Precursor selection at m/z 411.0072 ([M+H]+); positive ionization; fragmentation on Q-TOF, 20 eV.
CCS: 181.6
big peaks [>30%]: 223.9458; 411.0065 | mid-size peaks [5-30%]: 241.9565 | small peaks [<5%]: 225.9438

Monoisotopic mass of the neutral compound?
409.9990
Molecular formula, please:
C16H10BrF3N4O
Compound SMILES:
O=C(c1cc(Br)cc2nn[nH]c12)N1CCc2c1cccc2C(F)(F)F
Name:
5-bromo-7-[4-(trifluoromethyl)-2,3-dihydro-1H-indole-1-carbonyl]-1H-1,2,3-benzotriazole
